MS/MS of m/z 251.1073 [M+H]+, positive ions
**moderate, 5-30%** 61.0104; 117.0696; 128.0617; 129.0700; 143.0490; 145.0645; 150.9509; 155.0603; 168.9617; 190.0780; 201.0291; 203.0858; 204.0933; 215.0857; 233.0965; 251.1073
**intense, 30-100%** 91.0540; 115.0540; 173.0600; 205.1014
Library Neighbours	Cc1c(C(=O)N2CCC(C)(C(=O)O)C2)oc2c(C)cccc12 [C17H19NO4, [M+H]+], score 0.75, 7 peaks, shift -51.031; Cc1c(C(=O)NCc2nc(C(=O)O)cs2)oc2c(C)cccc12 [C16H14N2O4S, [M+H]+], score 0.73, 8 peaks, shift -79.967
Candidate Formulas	C9H16ClFN4O (+1.4 ppm), C17H14O2 (+2.6 ppm), C7H12F2N6O2 (+4.2 ppm), C7H15FN6OS (-4.7 ppm); 10 CHNOPSFCl formulas within 5 ppm
Formula	C17H14O2
Diagnostic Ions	91.0540 = benzyl/tropylium
Np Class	Shikimates and Phenylpropanoids > Diazotetronic acids and derivatives > Pulvinones
Name	Ralfuranone L
Smiles	O=C1OCC(c2ccccc2)=C1Cc1ccccc1
Reported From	Ralstonia solanacearum
Instrument	Orbitrap ID-X
Collision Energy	merged NCE 20/30/60
